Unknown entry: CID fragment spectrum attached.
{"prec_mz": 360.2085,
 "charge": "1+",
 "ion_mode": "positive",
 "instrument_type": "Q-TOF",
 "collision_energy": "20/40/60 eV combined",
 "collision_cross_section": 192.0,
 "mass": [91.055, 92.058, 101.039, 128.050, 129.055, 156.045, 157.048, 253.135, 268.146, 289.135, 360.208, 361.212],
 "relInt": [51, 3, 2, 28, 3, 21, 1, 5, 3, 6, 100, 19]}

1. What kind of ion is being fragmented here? [M+H]+
2. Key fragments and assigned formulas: 156.045 C10H6NO+; 128.050 C9H6N+; 91.055 C7H7+
3. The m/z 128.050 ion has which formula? C9H6N+
4. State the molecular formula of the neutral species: C23H25N3O
5. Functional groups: amide, tertiary amine, benzene ring, pyridine, piperazine
6. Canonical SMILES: CCC1CN(C(=O)c2cncc3ccccc23)CCN1Cc1ccccc1
